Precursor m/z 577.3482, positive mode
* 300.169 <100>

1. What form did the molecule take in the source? [2M+Na]+
2. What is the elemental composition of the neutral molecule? C15H23N3O2
3. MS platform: Bruker timsTOF Pro 2
4. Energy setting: 20 eV
5. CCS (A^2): 230.5
